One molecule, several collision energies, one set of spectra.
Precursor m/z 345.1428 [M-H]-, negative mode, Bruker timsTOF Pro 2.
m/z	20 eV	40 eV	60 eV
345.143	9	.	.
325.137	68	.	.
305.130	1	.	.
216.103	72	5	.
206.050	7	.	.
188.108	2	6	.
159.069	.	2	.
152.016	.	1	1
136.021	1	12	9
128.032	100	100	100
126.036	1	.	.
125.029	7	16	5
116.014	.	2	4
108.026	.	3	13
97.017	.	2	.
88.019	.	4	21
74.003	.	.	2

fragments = 325.137 C19H18FN2O2-, 216.103 C13H14NO2-, 136.021 C7H3FNO-, 128.032 C6H4F2N-, 108.026 C6H3FN-, 88.019 C6H2N-
formula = C19H20F2N2O2
smiles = C(=O)(CCC(=O)Nc1c(F)cccc1F)NC(CC)c1ccccc1
